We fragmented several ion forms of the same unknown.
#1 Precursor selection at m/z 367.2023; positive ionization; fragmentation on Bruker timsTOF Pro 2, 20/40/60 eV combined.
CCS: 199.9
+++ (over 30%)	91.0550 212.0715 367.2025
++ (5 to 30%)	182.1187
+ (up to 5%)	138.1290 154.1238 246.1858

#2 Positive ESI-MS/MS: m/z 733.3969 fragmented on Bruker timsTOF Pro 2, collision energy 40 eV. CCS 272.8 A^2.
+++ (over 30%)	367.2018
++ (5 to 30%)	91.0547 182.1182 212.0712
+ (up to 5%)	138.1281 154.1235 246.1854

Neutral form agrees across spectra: 366.1950 from 367.2023 as [M+H]+, 366.1948 from 733.3969 as [2M+H]+.
What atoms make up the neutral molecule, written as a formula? C22H26N2O3
Identify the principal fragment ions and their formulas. from the [M+H]+ precursor, 212.0715 C13H10NO2+; 182.1187 C10H16NO2+; 138.1290 C9H16N+; 91.0550 C7H7+
Structural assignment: O=C(c1ccc(OCc2ccccc2)nc1)N1CCC(C2CCCO2)CC1
